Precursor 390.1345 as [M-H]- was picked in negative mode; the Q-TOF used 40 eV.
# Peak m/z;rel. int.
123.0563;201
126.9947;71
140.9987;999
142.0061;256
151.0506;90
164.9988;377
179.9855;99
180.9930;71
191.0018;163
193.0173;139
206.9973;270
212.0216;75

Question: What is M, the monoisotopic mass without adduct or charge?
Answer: 391.1411
Question: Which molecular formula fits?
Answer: C18H22ClN5O3
Question: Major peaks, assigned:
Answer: 179.9855 C8H3ClNO2-, 142.0061 C6H5ClNO-, 126.9947 C6H4ClO-
Question: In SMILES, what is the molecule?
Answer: CN(C)C(=O)Cn1cc(C(=O)Nc2cc(Cl)ccc2OCC2CCC2)nn1
